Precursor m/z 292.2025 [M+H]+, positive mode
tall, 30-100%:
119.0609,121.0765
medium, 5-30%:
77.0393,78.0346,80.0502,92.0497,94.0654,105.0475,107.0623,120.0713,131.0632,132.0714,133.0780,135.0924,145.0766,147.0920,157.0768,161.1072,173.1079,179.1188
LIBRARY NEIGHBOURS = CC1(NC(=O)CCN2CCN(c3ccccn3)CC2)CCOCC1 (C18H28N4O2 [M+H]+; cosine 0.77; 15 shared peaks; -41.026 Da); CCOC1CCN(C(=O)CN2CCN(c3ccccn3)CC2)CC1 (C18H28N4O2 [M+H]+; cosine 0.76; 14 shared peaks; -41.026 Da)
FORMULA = C16H25N3O2
PRECURSOR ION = C16H26N3O2+
FRAGMENTS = 135.0924 C8H11N2+, 121.0765 C7H9N2+, 119.0609 C7H7N2+, 107.0623 C6H7N2+, 78.0346 C5H4N+
GROUPS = amide; pyridine
SMILES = CCCOC1CCCN(c2ccnc(C(=O)NC)c2)CC1
INSTRUMENT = Bruker timsTOF Pro 2
COLLISION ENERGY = 60 eV
CCS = 170.4
